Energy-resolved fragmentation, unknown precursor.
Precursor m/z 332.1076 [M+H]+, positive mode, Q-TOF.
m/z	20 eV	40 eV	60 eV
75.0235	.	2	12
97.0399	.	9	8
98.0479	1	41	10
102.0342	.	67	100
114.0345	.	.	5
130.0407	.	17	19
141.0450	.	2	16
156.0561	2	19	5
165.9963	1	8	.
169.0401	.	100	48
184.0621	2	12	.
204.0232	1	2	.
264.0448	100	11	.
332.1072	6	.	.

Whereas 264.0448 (C11H10N3O3S+) is the most intense fragment under gentle conditions, 102.0342 (C7H4N+) prevails under harsh ones.
Q: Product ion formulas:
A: 264.0448 C11H10N3O3S+; 102.0342 C7H4N+; 98.0479 C4H6N2O+; 75.0235 C6H3+
Q: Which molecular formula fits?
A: C16H17N3O3S
Q: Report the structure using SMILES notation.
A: Cc1cc(N(CC2CCC2)S(=O)(=O)c2cccc(C#N)c2)no1
